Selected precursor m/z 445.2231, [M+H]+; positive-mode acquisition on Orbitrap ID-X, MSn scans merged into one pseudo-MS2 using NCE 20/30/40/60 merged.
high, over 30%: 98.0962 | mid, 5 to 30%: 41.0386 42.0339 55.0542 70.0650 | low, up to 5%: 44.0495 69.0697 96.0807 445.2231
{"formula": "C26H28N4O3", "smiles": "COc1ccc2[nH]cc(C=C3C(=O)Nc4ccc(NC(=O)CCN5CCCCC5)cc43)c2c1"}
